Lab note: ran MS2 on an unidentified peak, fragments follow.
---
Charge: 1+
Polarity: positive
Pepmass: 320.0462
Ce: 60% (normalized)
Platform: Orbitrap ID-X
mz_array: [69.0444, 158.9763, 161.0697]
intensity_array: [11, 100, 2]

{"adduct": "[M+H]+", "formula": "C14H11Cl2N5", "smiles": "Clc1ccc(CNc2cc(-n3ccnc3)ncn2)c(Cl)c1"}
